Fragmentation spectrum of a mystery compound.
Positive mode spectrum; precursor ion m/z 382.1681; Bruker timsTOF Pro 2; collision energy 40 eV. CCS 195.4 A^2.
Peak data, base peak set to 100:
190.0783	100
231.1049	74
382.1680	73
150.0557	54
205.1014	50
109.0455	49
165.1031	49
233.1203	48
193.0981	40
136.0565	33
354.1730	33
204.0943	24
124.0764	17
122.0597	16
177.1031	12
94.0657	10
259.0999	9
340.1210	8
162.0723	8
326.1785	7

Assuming [M+H]+, what neutral mass results? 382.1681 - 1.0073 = 381.1608 Da.
Accurate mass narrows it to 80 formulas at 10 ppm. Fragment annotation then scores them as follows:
C21H24N3O2P +0.6 ppm, 86%
C17H21F2N5O3 -1.1 ppm, 91%
C11H22F2N9O2P +1.6 ppm, 100%
C20H20FN5O2 +1.9 ppm, 100%
C18H25FN3O3P -2.4 ppm, 91%
Equal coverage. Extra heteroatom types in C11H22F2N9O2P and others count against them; C20H20FN5O2 stands (+1.9 ppm, RDBE 13).
Proposed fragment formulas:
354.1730 C19H21FN5O+, loss of carbon monoxide (CO)
233.1203 C12H14FN4+, loss of C8H7NO2
231.1049 C12H12FN4+, loss of C8H9NO2
204.0943 C11H11FN3+, loss of C9H10N2O2
193.0981 C10H13N2O2+, loss of C10H8FN3
190.0783 C10H9FN3+, loss of C10H12N2O2
150.0557 C8H8NO2+, loss of C12H13FN4
122.0597 C7H8NO+, loss of C13H13FN4O
109.0455 C7H6F+, loss of C13H15N5O2; fluorobenzyl
For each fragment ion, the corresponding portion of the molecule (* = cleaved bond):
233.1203 *N1CCn2c(Cc3ccccc3F)nnc2C1
231.1049 *N1CCn2c(Cc3ccccc3F)nnc2C1
150.0557 *C(=O)c1onc2c1CCCC2
122.0597 *c1onc2c1CCCC2
Conclusion: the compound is O=C(c1onc2c1CCCC2)N1CCn2c(Cc3ccccc3F)nnc2C1, formula C20H20FN5O2.
